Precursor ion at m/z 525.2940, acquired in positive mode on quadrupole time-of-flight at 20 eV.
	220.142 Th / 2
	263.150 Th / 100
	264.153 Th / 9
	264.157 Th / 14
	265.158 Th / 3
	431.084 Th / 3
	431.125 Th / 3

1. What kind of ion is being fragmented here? [2M+H]+
2. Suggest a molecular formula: C13H18N4O2
